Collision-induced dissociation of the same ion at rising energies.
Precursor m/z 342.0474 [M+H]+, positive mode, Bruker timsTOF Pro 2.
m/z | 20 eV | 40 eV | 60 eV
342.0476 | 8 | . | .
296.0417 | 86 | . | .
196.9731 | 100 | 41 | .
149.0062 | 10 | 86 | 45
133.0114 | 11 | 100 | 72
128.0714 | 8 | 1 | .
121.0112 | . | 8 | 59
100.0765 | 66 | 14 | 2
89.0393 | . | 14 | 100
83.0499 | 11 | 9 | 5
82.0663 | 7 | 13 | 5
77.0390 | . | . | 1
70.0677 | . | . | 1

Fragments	296.0417 C13H14NO3S2+, 196.9731 C8H5O2S2+, 133.0114 C8H5S+, 100.0765 C5H10NO+, 83.0499 C5H7O+, 82.0663 C5H8N+
Formula	C14H15NO5S2
Smiles	O=C(O)C(NS(=O)(=O)c1csc2ccccc12)C1CCOC1
